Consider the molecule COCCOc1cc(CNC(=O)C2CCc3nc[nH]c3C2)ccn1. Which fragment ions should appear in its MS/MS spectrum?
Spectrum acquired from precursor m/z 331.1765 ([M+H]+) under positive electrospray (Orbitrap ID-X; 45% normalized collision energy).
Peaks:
big peaks [over 30%]: 121.076 [C7H9N2+] 125.070 [C6H9N2O+] 149.070 [C8H9N2O+] 273.135 [C14H17N4O2+]
mid-size peaks [5 to 30%]: 59.049 [C3H7O+] 94.065 [C6H8N+] 179.118 [C10H15N2O+] 183.113 [C9H15N2O2+] 207.112 [C11H15N2O2+] 299.150 [C16H19N4O2+] 331.177 [C17H23N4O3+]
